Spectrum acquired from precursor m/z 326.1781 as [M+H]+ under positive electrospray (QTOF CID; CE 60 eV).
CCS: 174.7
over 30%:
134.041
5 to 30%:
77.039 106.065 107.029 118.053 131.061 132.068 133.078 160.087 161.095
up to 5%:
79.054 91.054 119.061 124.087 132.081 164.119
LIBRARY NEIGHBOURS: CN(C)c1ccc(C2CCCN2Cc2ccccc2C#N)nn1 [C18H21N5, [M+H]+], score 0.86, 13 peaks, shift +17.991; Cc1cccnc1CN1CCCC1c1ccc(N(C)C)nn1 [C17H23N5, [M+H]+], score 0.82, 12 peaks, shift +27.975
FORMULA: C18H20FN5
SMILES: CN(C)c1ccc(C2CCCN2Cc2cc(F)ccc2C#N)nn1
